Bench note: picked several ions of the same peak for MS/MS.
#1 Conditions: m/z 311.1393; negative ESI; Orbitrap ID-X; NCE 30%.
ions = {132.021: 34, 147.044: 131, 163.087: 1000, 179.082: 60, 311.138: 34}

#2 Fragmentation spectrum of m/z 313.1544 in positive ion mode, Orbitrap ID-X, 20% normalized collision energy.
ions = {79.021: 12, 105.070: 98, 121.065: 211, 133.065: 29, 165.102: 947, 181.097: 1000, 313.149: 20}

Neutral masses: 312.1466 from 311.1393 as [M-H]-, 312.1471 from 313.1544 as [M+H]+.
{"formula": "C18H20N2O3", "fragments": "from the [M-H]- precursor, 179.082 C9H11N2O2-; 163.087 C9H11N2O-; 147.044 C9H7O2-; 132.021 C8H4O2-", "smiles": "COc1ccc(CC(=O)NNC(=O)CCc2ccccc2)cc1"}
